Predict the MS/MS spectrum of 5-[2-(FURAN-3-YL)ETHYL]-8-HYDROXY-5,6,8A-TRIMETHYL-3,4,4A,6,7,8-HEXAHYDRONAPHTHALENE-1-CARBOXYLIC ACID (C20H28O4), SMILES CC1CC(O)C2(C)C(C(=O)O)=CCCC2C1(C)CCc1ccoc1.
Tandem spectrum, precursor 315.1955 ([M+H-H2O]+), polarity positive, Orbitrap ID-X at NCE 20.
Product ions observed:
81.0331 22 C5H5O+
95.0487 22 C6H7O+
125.0593 54 C7H9O2+
191.1427 7 C13H19O+
203.1429 10 C14H19O+
221.1541 5 C14H21O2+
233.1540 7 C15H21O2+
251.1794 8 C19H23+
269.1903 56 C19H25O+
279.1753 8 C20H23O+
297.1856 94 C20H25O2+
315.1960 100 C20H27O3+
